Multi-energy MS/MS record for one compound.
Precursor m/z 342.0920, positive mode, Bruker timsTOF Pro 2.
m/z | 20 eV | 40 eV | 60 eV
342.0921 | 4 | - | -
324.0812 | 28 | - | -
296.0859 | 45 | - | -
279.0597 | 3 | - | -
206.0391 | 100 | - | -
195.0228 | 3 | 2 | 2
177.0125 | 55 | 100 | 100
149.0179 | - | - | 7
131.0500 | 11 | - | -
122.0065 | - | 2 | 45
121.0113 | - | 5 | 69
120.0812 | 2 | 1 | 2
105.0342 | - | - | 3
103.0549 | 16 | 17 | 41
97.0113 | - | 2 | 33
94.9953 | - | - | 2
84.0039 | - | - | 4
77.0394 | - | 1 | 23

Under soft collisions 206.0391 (C9H8N3OS+) leads; under hard collisions 177.0125 (C8H5N2OS+) leads.
Precursor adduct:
[M+H]+
Product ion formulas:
324.0812 C17H14N3O2S+, 296.0859 C16H14N3OS+, 206.0391 C9H8N3OS+, 177.0125 C8H5N2OS+, 131.0500 C9H7O+, 103.0549 C8H7+, 77.0394 C6H5+
Neutral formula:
C17H15N3O3S
Q: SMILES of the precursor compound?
O=C(NCC(C(=O)O)c1ccccc1)c1cc(-c2cccs2)[nH]n1
